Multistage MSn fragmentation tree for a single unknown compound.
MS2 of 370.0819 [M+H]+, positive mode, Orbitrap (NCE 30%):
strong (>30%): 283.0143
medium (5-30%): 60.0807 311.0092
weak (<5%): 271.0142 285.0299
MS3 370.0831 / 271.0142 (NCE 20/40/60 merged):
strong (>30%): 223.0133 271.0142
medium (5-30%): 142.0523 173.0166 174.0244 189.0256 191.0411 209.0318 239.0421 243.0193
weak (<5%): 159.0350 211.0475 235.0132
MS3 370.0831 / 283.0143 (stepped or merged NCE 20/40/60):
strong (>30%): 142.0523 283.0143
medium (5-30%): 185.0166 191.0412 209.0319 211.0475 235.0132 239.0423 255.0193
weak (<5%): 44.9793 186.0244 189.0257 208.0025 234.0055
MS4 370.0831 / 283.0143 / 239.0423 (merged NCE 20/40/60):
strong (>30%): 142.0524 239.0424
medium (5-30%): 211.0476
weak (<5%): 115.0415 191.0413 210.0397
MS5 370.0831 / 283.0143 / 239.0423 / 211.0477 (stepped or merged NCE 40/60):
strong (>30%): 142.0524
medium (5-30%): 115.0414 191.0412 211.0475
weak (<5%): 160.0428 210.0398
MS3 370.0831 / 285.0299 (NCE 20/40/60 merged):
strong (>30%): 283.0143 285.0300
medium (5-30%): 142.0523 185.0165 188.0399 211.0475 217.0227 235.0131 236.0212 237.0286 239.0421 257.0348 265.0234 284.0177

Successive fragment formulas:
C16H15F3N3O2S+, minus C5H9NO gives C11H6F3N2OS+
C16H15F3N3O2S+, minus C4H9NO gives C12H6F3N2OS+, minus CS gives C11H6F3N2O+, minus CO gives C10H6F3N2+
C16H15F3N3O2S+, minus C4H7NO gives C12H8F3N2OS+
Question: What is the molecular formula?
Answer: C16H14F3N3O2S
Question: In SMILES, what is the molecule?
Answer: CCCNC(=O)CSc1nc(-c2ccco2)cc(C(F)(F)F)c1C#N
